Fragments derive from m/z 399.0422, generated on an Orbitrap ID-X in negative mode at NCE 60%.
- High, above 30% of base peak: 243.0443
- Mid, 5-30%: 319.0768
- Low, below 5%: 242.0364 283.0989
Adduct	[M+Cl]-
Neutral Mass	364.0727
Formula	C19H13ClN4O2
Fragments	319.0768 C18H12ClN4-, 283.0989 C18H11N4-, 243.0443 C12H8ClN4-
Smiles	O=C(O)c1cccc(Nc2c(-c3cccc(Cl)c3)nc3cnccn23)c1
